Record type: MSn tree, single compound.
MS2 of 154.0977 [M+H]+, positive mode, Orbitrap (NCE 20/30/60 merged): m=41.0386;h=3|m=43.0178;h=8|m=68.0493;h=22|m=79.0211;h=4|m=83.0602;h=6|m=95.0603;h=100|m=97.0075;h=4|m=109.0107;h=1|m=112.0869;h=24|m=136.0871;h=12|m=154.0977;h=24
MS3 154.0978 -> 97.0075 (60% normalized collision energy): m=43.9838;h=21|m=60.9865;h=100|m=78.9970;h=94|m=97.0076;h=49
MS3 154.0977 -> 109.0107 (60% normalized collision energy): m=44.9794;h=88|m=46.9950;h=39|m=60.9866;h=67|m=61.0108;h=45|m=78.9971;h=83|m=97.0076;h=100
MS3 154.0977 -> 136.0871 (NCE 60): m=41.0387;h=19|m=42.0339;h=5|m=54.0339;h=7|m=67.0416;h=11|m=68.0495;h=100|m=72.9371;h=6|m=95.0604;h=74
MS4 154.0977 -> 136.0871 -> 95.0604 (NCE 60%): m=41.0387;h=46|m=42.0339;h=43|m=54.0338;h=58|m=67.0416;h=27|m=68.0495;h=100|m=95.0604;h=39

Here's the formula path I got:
C7H12N3O+ -(H2O)-> C7H10N3+ -(C2H3N)-> C5H7N2+
Proposed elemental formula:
C7H11N3O
Natural-product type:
Alkaloids / Histidine alkaloids
Enter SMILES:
n1c[nH]c(CCNC(C)=O)c1
What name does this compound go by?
N-Acetylhistamine
